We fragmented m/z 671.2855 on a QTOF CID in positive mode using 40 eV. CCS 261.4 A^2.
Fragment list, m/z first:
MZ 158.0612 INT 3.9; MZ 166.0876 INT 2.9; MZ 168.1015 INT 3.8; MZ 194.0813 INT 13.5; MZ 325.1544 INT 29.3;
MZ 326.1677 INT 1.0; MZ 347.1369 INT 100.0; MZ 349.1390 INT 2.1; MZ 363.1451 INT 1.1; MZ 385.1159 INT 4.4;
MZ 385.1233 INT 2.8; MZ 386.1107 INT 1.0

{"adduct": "[2M+Na]+", "formula": "C19H20N2O3", "fragments": "347.1369 C19H20N2NaO3+; 194.0813 C10H12NO3+; 168.1015 C9H14NO2+; 158.0612 C10H8NO+", "groups": "amide; methoxy; benzene ring; indole", "name": "N-(3,4-dimethoxyphenyl)-N,2-dimethyl-1H-indole-3-carboxamide", "smiles": "COc1ccc(N(C)C(=O)c2c(C)[nH]c3ccccc23)cc1OC"}
